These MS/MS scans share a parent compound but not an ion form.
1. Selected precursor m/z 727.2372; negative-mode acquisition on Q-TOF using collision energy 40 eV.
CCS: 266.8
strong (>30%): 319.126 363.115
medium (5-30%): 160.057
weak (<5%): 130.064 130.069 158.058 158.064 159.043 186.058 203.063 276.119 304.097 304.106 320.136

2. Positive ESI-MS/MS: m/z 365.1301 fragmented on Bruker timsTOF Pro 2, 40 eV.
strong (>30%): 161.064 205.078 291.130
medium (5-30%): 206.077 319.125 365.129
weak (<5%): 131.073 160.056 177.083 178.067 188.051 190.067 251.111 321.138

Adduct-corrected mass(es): 364.1222 from 727.2372 as [2M-H]-; 364.1228 from 365.1301 as [M+H]+.
Q: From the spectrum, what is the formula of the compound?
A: C21H17FN2O3
Q: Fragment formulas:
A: from the [2M-H]- precursor, 363.115 C21H16FN2O3-, 319.126 C20H16FN2O-, 203.063 C11H8FN2O-, 160.057 C10H7FN-, 130.064 C9H8N-
Q: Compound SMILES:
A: Cc1cc(C(=O)NC2(C(=O)O)Cc3ccccc3C2)c2ccc(F)cc2n1
